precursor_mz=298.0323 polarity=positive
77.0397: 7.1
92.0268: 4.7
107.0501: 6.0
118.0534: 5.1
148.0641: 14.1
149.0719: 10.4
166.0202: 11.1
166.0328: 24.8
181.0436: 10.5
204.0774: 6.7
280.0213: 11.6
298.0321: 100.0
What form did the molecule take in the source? [M+H]+. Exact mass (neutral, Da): 297.0242. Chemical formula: C11H11N3O3S2. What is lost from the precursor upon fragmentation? H2O (water) to 280.0213. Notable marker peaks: 77.0397 = phenyl. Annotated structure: COc1cccc(Nc2nnc(SCC(=O)O)s2)c1. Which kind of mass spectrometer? Bruker timsTOF Pro 2. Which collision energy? stepped 20/40/60 eV. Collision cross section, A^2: 165.9.
